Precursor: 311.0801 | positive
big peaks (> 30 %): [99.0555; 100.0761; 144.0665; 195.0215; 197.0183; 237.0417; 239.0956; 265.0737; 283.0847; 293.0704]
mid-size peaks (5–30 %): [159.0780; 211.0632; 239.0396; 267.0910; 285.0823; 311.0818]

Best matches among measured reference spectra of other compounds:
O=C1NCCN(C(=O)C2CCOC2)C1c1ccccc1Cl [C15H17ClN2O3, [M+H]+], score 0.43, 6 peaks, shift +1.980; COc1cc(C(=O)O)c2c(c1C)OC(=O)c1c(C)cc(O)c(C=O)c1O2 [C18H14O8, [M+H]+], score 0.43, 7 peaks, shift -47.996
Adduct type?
[M+H]+
Neutral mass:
310.0720
Empirical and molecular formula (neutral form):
C14H15ClN2O4
Which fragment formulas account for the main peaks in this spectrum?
293.0704 C14H14ClN2O3+, 283.0847 C13H16ClN2O3+, 265.0737 C13H14ClN2O2+, 239.0956 C12H16ClN2O+, 237.0417 C11H10ClN2O2+, 144.0665 C6H10NO3+, 100.0761 C5H10NO+, 99.0555 C4H7N2O+
Putative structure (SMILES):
c1(C2C(=O)NCCN2C(=O)C(C)C(=O)O)ccccc1Cl
Which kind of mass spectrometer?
Bruker timsTOF Pro 2
Energy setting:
20 eV
Collision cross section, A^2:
164.4
